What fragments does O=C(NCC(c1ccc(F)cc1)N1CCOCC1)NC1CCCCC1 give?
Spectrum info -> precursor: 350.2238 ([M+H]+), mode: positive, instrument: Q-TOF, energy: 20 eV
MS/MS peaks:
138.0718 [38%][C8H9FN+]  251.1199 [6%][C13H16FN2O2+]  263.1560 [100%][C15H20FN2O+]  350.2242 [49%][C19H29FN3O2+]
